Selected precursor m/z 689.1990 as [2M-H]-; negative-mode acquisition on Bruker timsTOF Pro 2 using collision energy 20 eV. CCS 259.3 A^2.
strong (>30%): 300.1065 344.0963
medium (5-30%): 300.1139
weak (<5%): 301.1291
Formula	C18H19NO4S
Precursor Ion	C36H37N2O8S2-
Fragments	344.0963 C18H18NO4S-; 300.1065 C17H18NO2S-
Rdbe	10
Smiles	CCC(NC(=O)c1ccc(S(C)=O)cc1)(C(=O)O)c1ccccc1
